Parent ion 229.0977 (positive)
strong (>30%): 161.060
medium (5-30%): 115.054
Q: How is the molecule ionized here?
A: [M+H]+
Q: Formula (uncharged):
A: C13H12N2O2
Q: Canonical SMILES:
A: C(=CC(=O)O)c1ccc(Cn2ccnc2)cc1
Q: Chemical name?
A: ozagrel
Q: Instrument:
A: Orbitrap ID-X
Q: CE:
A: NCE 30
